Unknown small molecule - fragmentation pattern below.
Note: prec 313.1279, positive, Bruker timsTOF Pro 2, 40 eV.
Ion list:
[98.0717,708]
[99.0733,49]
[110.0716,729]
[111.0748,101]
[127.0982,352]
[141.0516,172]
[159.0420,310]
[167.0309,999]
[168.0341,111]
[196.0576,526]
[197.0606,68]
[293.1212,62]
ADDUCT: [M+H]+
FORMULA: C14H15F3N4O
SMILES: Cc1nnc(CNC(=O)Cc2cccc(C(F)(F)F)c2)n1C
